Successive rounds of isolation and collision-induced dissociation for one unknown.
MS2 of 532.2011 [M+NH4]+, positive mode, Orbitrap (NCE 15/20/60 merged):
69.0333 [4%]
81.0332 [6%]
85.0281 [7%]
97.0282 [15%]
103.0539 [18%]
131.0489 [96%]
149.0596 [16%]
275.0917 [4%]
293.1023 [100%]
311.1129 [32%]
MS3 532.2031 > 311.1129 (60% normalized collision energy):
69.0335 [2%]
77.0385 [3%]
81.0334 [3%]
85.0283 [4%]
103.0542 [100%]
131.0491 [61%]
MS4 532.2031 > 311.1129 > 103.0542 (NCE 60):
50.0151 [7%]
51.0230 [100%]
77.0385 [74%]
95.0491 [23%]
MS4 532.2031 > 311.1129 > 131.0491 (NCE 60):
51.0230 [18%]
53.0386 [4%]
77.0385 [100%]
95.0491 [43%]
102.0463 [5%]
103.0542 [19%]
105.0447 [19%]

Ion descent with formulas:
C23H34NO13+ -(C8H15NO6)-> C15H19O7+ -(C7H12O7)-> C8H7+
C23H34NO13+ -(C8H15NO6)-> C15H19O7+ -(C6H12O6)-> C9H7O+
Question: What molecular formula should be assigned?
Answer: C23H30O13
Question: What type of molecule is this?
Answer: Phenylpropanoids and polyketides > Cinnamic acids and derivatives > Cinnamic acid esters
Question: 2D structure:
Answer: CC(=O)OC1C(CO)OC(CO)(OC2OC(COC(=O)C=Cc3ccccc3)C(O)C(O)C2O)C1O
